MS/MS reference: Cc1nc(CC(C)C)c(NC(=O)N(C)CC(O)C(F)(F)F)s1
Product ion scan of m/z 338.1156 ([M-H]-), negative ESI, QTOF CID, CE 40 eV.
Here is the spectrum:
68.9969=100 <CF3->
84.0263=20
125.0170=20
142.0692=16 <C7H12NS->
167.0643=15 <C5H9F2N2O2->
168.0729=35 <C8H12N2S->
240.1175=52 <C11H18N3OS->
268.1123=51 <C12H18N3O2S->
